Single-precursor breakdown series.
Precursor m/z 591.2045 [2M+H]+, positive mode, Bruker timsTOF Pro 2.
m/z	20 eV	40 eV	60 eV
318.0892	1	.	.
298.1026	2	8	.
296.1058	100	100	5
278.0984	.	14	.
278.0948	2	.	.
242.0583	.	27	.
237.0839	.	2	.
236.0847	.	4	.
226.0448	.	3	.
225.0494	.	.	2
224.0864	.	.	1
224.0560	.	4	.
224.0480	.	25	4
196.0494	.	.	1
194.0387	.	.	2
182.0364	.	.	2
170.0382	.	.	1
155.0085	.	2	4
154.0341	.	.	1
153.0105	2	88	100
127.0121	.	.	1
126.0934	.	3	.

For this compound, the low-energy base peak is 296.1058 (C15H19ClNO3+) and the high-energy base peak is 153.0105 (C8H6ClO+).
1. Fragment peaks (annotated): 296.1058 C15H19ClNO3+; 242.0583 C11H13ClNO3+; 224.0480 C11H11ClNO2+; 153.0105 C8H6ClO+
2. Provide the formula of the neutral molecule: C15H18ClNO3
3. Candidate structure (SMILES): Cc1cccc(C(=O)N(CCC(=O)O)CC2CC2)c1Cl
